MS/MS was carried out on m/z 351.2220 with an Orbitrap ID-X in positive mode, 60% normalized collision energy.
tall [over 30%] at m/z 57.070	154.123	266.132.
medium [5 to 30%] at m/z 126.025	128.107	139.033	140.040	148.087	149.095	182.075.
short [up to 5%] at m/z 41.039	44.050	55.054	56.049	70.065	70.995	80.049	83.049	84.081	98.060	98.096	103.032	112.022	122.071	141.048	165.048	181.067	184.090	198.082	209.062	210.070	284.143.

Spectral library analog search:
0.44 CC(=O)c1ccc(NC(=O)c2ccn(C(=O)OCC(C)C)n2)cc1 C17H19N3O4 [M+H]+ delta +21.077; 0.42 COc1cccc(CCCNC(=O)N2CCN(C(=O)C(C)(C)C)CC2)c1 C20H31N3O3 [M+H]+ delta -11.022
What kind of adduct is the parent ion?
[M+H]+
Uncharged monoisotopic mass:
350.2140
Best-fit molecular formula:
C18H30N4OS
Major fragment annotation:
266.132 C13H20N3OS+; 182.075 C8H12N3S+; 154.123 C9H16NO+; 139.033 C6H7N2S+; 57.070 C4H9+
Substructure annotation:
amide, tertiary amine, piperidine, piperazine, thiazole
Identify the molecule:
2,2-DIMETHYL-1-(4-{4-[(PIPERIDIN-1-YL)METHYL]-1,3-THIAZOL-2-YL}PIPERAZIN-1-YL)PROPAN-1-ONE
Structure, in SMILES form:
CC(C)(C)C(=O)N1CCN(c2nc(CN3CCCCC3)cs2)CC1
